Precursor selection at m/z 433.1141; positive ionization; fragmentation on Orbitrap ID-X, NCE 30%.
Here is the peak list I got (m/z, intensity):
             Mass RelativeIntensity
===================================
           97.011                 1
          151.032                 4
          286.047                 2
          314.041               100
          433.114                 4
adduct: [M+H]+
neutral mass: 432.1079
formula: C23H20N4OS2
groups: amide; thioether; benzene ring; thiophene
smiles: O=C(CSc1nnc(Cc2cccs2)n1-c1ccccc1)N1CCc2ccccc21
